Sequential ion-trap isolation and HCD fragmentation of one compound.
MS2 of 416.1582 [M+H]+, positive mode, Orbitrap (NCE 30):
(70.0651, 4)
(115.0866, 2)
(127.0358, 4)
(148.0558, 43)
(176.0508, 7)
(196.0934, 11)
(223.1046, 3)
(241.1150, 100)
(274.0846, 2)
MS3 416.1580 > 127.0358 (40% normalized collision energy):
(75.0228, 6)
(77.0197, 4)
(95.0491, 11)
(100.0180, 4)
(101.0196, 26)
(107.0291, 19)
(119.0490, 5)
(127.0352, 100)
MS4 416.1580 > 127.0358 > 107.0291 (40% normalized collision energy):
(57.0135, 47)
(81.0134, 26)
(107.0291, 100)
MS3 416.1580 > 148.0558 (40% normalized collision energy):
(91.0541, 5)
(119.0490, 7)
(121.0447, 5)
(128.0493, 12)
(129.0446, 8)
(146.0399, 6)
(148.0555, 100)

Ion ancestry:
C22H21F3N3O2+ -(C15H16FN3O2)-> C7H5F2+ -(FH)-> C7H4F+
C22H21F3N3O2+ -(C13H14F2N2O2)-> C9H7FN+
formula: C22H20F3N3O2
smiles: O=C(Cc1c[nH]c2ccc(F)cc12)NC1CCCN(Cc2ccc(F)cc2F)C1=O
